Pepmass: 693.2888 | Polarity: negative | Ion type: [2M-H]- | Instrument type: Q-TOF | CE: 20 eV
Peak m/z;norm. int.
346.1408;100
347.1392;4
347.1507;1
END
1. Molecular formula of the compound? C17H21N3O5
2. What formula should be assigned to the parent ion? C34H41N6O10-
3. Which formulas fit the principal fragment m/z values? 346.1408 C17H20N3O5-
